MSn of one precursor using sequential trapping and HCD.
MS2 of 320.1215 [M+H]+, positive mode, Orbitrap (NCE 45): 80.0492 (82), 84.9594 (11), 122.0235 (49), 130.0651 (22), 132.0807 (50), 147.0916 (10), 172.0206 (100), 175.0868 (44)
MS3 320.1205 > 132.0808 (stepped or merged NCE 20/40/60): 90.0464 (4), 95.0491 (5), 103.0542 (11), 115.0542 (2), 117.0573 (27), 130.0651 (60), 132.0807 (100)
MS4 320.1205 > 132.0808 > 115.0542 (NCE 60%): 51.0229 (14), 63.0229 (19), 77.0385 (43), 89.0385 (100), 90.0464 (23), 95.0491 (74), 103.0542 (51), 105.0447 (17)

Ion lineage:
C16H16F2N3O2+ -(C7H6F2N2O2)-> C9H10N+ -(H3N)-> C9H7+
Formula	C16H15F2N3O2
Smiles	O=C(c1ccc(OC(F)F)nc1)N1CCCC1c1ccncc1
